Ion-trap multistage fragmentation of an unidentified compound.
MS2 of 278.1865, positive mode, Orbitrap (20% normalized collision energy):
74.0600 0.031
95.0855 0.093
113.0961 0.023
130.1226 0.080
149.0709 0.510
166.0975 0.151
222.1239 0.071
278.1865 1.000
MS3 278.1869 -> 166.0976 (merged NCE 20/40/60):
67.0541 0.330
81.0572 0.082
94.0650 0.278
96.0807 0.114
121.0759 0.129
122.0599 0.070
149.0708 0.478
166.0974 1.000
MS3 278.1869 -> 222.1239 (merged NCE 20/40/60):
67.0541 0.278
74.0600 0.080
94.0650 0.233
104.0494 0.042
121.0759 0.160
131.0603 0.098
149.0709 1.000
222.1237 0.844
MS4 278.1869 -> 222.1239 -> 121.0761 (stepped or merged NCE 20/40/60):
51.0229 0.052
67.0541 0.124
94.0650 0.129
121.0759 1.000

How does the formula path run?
C15H24N3O2+ -(C7H12O)-> C8H12N3O+
C15H24N3O2+ -(C4H8)-> C11H16N3O2+ -(C4H7NO2)-> C7H9N2+
- Which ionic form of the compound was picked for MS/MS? [M+H]+
- Based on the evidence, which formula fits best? C15H23N3O2
- Tentative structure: CC(C)c1ncncc1C(=O)NC1CCOC(C)(C)C1
